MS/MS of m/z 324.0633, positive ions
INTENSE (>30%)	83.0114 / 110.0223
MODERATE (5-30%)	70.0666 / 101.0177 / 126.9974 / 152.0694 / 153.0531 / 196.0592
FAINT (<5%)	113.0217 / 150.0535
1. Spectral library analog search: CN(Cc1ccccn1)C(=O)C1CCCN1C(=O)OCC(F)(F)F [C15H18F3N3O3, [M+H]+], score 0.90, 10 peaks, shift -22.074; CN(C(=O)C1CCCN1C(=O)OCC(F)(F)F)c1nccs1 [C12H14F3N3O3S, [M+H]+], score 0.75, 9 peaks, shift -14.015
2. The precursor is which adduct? [M+H]+
3. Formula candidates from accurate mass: C11H12F3N3O3S (+2.7 ppm), C10H14FN3O6S (-8.4 ppm), C8H8F3N7O4 (-9.2 ppm); 83 CHNOPSFCl formulas within 10 ppm
4. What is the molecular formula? C11H12F3N3O3S
5. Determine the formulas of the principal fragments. 152.0694 C6H9F3N+; 110.0223 C3H3F3N+; 83.0114 C2H2F3+
6. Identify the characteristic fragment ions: 70.0666 = pyrrolinium (proline/pyrrolidine immonium)
7. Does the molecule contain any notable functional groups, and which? amide; carbamate; pyrrolidine; thiazole; trifluoromethyl
8. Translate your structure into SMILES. O=C(Nc1nccs1)C1CCCN1C(=O)OCC(F)(F)F
9. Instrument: Bruker timsTOF Pro 2
10. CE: 60 eV
11. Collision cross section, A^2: 163.7
